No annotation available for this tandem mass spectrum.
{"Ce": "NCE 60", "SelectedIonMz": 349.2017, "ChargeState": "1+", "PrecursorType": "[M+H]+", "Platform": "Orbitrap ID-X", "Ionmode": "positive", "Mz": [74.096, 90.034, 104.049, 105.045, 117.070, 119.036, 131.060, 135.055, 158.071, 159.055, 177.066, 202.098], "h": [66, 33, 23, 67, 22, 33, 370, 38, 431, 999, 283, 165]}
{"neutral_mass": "348.1950", "precursor_ion": "C21H25N4O+", "formula": "C21H24N4O", "rdbe": "12", "groups": "amide; secondary amine; benzene ring; pyridine; piperazine; imidazole", "smiles": "c1cc(CC)ccc1C1CNCCN1C(=O)c1nc(C)n2ccccc12"}
